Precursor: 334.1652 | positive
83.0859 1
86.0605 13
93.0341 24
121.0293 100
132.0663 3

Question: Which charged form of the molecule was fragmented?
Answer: [M+H]+
Question: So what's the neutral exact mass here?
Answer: 333.1576
Question: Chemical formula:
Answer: C18H23NO5
Question: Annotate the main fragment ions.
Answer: 132.0663 C5H10NO3+; 121.0293 C7H5O2+; 93.0341 C6H5O+; 86.0605 C4H8NO+
Question: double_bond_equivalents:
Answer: 8
Question: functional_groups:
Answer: carboxylic acid; amide; benzene ring; morpholine
Question: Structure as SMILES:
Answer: O=C(O)C1CN(C(=O)c2ccccc2OC2CCCCC2)CCO1
Question: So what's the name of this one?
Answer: 4-[2-(cyclohexyloxy)benzoyl]morpholine-2-carboxylic acid
Question: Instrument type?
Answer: Bruker timsTOF Pro 2
Question: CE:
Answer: 60 eV
Question: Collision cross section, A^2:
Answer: 175.3
